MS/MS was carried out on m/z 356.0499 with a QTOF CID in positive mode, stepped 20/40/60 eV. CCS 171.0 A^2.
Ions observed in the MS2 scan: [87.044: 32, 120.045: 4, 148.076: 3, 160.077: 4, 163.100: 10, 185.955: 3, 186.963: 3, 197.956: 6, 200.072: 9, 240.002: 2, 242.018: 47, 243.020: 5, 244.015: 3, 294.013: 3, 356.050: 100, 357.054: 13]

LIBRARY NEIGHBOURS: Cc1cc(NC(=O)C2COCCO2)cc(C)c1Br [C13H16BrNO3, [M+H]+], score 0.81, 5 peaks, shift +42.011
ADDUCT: [M+H]+
FORMULA: C15H18BrNO4
PRECURSOR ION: C15H19BrNO4+
FRAGMENTS: 242.018 C10H13BrNO+, 200.072 C12H10NO2+, 197.956 C7H5BrNO+, 186.963 C6H6BrNO+, 163.100 C10H13NO+, 160.077 C10H10NO+, 120.045 C7H6NO+, 87.044 C4H7O2+
GROUPS: amide; benzene ring; aryl bromide
SMILES: CC1(C)CN(C(=O)C2COCCO2)c2ccc(Br)cc2O1
